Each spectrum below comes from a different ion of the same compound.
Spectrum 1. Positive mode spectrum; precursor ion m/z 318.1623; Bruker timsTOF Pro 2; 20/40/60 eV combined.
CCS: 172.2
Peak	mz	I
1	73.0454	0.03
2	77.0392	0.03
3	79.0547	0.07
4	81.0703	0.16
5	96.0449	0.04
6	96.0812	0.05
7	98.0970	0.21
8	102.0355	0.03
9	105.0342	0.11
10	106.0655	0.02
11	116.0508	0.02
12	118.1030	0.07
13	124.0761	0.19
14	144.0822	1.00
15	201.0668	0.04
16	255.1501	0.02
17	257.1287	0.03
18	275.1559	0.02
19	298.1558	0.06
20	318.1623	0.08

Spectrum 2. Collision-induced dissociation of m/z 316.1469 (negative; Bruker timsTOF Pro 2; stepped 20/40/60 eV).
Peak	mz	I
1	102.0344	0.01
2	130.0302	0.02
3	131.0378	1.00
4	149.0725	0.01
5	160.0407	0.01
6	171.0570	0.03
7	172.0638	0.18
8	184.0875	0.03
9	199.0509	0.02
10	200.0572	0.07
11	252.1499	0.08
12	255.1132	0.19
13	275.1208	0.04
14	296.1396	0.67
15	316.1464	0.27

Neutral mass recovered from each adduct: 317.1550 from 318.1623 as [M+H]+; 317.1542 from 316.1469 as [M-H]-.
Formula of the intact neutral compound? C17H20FN3O2
What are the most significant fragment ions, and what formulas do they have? from the [M+H]+ precursor, 144.0822 C7H11FNO+; 124.0761 C7H10NO+; 98.0970 C6H12N+; 81.0703 C6H9+; 79.0547 C6H7+
What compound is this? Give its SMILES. Cc1noc(-c2ccccc2)c1NC(=O)N1CCCC(C)(F)C1
Compound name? 3-fluoro-3-methyl-N-(3-methyl-5-phenyl-1,2-oxazol-4-yl)piperidine-1-carboxamide
